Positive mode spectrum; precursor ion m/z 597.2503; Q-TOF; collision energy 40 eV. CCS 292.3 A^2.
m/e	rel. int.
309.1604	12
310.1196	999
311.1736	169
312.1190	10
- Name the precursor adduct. [2M+Na]+
- Best-fit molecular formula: C12H21N3O3S
- Double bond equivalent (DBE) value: 4
